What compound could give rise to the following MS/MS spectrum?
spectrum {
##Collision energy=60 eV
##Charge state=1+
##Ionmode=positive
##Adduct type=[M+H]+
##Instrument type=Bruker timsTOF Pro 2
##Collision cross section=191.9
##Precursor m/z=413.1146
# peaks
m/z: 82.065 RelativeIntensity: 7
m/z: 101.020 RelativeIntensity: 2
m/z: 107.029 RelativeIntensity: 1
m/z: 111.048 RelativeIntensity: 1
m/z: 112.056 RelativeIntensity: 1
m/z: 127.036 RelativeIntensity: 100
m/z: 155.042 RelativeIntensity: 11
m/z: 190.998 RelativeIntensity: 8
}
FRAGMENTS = 82.065 C5H8N+
FORMULA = C19H19F3N2O3S
RDBE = 10
NAME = 1-[4-(difluoromethyl)benzenesulfonyl]-N-(4-fluorophenyl)piperidine-4-carboxamide
SMILES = O=C(Nc1ccc(F)cc1)C1CCN(S(=O)(=O)c2ccc(C(F)F)cc2)CC1
